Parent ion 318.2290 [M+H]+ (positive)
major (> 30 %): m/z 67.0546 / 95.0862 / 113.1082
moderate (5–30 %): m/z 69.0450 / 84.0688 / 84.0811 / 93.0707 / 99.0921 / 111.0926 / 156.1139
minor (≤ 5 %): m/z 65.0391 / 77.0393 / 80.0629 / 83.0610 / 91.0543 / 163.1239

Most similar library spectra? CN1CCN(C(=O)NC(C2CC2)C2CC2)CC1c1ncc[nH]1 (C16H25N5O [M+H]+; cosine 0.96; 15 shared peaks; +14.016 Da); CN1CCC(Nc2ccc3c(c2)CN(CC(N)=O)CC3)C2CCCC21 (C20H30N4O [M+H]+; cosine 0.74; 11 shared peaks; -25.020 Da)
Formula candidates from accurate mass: C17H27N5O (+0.5 ppm), C17H35NS2 (+2.0 ppm), C14H28FN5O2 (-3.1 ppm), C15H32N3O2P (-4.7 ppm), C17H32FNOS (+9.0 ppm); 8 CHNOPSFCl formulas within 10 ppm
Give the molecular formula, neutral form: C17H27N5O
Suggested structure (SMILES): CCN1CCN(C(=O)NC(C2CC2)C2CC2)CC1c1ncc[nH]1
MS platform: Bruker timsTOF Pro 2
Energy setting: 40 eV
CCS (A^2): 177.9
